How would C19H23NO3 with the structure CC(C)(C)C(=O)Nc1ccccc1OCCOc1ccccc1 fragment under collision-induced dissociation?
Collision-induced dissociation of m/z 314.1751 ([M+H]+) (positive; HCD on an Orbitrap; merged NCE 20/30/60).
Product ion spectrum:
m_z=41.0385, ab=2, assignment=C3H5+
m_z=45.0333, ab=3, assignment=C2H5O+
m_z=57.0697, ab=100, assignment=C4H9+
m_z=67.0538, ab=2, assignment=C5H7+
m_z=91.0539, ab=3, assignment=C7H7+
m_z=95.0490, ab=2, assignment=C6H7O+
m_z=105.0696, ab=8, assignment=C8H9+
m_z=121.0285, ab=8, assignment=C7H5O2+
m_z=121.0649, ab=3, assignment=C8H9O+
m_z=136.0756, ab=4, assignment=C8H10NO+
m_z=193.0864, ab=11
m_z=230.1179, ab=15, assignment=C14H16NO2+
m_z=244.1456, ab=2
m_z=314.1753, ab=20, assignment=C19H24NO3+
